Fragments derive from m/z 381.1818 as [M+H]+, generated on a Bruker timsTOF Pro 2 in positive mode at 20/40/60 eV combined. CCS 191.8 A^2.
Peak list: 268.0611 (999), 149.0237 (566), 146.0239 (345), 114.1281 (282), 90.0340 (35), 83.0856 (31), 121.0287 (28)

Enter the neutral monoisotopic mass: 380.1736
Parent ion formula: C22H25N2O4+
Which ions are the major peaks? 268.0611 C15H10NO4+, 149.0237 C8H5O3+, 146.0239 C8H4NO2+, 114.1281 C7H16N+, 90.0340 C6H4N+, 83.0856 C6H11+
Ion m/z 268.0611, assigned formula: C15H10NO4+
Loss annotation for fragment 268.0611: C7H15N
Which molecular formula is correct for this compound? C22H24N2O4
Double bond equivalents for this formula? 12
Which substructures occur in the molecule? amide, benzene ring
Candidate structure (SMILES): c1cccc(NC(=O)c2cccc3c2OCO3)c1C(=O)N(C)C1CCCCC1
Best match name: N-{2-[cyclohexyl(methyl)carbamoyl]phenyl}-1,3-dioxaindane-4-carboxamide
